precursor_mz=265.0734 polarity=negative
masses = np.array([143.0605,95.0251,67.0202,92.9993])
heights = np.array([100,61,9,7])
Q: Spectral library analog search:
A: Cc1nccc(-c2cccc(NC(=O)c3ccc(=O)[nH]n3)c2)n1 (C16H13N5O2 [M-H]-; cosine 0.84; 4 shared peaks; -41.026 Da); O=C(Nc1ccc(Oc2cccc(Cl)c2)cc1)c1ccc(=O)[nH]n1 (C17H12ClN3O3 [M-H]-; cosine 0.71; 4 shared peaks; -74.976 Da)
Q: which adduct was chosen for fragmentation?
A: [M-H]-
Q: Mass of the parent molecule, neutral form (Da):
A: 266.0804
Q: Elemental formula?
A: C14H10N4O2
Q: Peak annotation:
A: 143.0605 C9H7N2-; 95.0251 C4H3N2O-
Q: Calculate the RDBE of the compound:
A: 12
Q: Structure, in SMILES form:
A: O=C(Nc1cccc2cccnc12)c1ccc(=O)[nH]n1
Q: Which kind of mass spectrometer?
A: Bruker timsTOF Pro 2
Q: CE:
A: 60 eV
Q: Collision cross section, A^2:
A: 164.7
